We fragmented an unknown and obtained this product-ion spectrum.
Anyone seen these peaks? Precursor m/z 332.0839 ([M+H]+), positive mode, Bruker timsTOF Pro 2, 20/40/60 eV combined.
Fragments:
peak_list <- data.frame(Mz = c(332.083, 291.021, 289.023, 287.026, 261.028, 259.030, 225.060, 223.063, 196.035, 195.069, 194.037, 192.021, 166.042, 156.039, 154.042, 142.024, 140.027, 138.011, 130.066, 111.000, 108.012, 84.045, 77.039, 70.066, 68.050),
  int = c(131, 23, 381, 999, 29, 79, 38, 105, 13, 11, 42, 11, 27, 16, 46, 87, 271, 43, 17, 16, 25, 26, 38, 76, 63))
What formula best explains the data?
C13H18ClN3O3S
Deduced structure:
CN(C)S(=O)(=O)N(C)C1CCN(c2ccccc2Cl)C1=O
Identified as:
1-(2-chlorophenyl)-3-[(dimethylsulfamoyl)(methyl)amino]pyrrolidin-2-one
